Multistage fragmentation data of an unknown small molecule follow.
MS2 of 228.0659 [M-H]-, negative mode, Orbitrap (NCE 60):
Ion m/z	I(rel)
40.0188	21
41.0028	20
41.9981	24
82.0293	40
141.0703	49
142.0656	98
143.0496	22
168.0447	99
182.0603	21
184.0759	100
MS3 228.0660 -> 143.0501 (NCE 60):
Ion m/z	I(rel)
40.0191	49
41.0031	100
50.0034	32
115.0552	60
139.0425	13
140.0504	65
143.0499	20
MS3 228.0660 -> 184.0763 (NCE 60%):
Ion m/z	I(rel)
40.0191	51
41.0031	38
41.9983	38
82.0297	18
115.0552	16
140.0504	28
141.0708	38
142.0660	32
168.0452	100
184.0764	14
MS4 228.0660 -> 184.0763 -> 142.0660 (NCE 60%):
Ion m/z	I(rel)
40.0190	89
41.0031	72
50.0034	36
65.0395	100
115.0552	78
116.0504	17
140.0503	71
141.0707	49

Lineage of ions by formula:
C13H10NO3- -(CO2)-> C12H10NO- -(C2H2O)-> C10H8N-
Molecular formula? C13H11NO3
Putative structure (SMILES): Cc1[nH]c(=O)c(C(=O)O)cc1-c1ccccc1
